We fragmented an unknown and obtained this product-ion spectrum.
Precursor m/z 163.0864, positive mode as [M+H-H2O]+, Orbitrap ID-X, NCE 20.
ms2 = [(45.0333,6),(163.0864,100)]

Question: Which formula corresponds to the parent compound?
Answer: C9H12N2O2
Question: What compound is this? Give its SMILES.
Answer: Cn1nc(C(=O)O)c2c1CCCC2
Question: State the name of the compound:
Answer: 1-METHYL-4,5,6,7-TETRAHYDRO-1H-INDAZOLE-3-CARBOXYLIC ACID
